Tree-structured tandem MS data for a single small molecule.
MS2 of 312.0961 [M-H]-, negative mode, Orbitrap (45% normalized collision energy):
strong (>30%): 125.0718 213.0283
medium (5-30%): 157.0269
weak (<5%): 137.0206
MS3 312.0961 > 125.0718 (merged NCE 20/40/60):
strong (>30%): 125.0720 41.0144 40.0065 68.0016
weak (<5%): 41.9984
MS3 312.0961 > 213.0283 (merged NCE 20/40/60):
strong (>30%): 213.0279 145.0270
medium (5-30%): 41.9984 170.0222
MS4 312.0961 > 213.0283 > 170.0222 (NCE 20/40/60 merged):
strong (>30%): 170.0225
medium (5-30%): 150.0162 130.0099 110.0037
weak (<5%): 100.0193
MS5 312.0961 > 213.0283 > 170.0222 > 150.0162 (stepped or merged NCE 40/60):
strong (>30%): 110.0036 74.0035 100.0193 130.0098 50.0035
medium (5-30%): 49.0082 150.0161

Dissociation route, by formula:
C14H13F3N3O2- -(C5H9NO)-> C9H4F3N2O- -(CHNO)-> C8H3F3N- -(FH)-> C8H2F2N-
Provide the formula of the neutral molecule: C14H14F3N3O2
Can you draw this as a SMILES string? CCCCC(=O)Nc1nnc(-c2ccc(C(F)(F)F)cc2)o1
